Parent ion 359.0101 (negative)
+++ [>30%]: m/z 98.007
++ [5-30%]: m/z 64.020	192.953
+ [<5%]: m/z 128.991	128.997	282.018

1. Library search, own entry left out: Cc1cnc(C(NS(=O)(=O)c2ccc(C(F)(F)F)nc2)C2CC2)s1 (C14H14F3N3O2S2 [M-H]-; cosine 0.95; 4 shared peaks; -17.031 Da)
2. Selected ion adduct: [M-H]-
3. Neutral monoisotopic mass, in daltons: 360.0169
4. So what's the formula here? C14H14ClFN2O2S2
5. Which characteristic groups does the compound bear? sulfonamide, benzene ring, thiazole, aryl fluoride, aryl chloride
6. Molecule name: 3-chloro-N-[cyclopropyl(5-methyl-1,3-thiazol-2-yl)methyl]-4-fluorobenzene-1-sulfonamide
7. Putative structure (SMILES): C(NS(=O)(=O)c1ccc(F)c(Cl)c1)(c1ncc(C)s1)C1CC1
8. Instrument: Bruker timsTOF Pro 2
9. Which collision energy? 40 eV
10. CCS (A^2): 174.0
